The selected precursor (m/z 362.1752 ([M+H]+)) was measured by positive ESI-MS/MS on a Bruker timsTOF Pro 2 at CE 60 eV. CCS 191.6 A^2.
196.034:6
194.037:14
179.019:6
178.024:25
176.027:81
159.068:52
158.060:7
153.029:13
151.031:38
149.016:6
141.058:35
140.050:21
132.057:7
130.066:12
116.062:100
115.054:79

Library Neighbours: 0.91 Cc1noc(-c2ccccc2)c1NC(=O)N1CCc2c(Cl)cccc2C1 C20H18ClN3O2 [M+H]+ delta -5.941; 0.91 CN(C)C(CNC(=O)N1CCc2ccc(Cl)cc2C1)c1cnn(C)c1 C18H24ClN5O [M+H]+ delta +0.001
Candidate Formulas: C10H26Cl2FN9 (+1.9 ppm), C18H24ClN5O (+2.7 ppm), C18H23F4NO2 (+4.0 ppm); 61 CHNOPSFCl formulas within 10 ppm
Formula: C18H24ClN5O
Fragments: 176.027 C10H7ClN+, 151.031 C9H8Cl+, 141.058 C10H7N+, 116.062 C9H8+, 115.054 C9H7+
Groups: tertiary amine; urea; benzene ring; pyrazole; aryl chloride
Smiles: CN(C)C(CNC(=O)N1CCc2c(Cl)cccc2C1)c1cnn(C)c1
